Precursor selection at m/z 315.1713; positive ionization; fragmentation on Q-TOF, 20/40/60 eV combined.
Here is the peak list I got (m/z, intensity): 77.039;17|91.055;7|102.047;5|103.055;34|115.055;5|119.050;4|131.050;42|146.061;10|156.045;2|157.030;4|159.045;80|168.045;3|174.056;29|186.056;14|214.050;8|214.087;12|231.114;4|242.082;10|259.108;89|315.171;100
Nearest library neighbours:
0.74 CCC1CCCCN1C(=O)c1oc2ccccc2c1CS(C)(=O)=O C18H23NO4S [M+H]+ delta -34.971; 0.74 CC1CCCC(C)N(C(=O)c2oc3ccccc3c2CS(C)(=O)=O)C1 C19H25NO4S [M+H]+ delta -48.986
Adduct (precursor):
[M+H-CH3OH]+
What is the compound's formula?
C19H26N2O4
Which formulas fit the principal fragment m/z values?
259.108 C14H15N2O3+; 174.056 C10H8NO2+; 159.045 C10H7O2+; 131.050 C9H7O+; 103.055 C8H7+
Structurally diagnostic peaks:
77.039 = phenyl
Enter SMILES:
CCN(CC(=O)NC(C)(C)C)C(=O)c1oc2ccccc2c1COC
